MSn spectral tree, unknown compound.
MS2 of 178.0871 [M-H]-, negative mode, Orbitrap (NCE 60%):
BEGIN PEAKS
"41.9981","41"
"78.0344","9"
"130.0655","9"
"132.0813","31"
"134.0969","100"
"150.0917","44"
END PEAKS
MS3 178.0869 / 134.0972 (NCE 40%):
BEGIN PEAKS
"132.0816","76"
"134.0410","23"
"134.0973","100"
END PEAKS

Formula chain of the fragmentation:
C10H12NO2-, minus CO2 gives C9H12N-
Neutral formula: C10H13NO2
Name: 2-Cyanobicyclo[2.2.2]octane-2-carboxylic acid
Give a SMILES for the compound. C(#N)C1(C(=O)O)CC2CCC1CC2
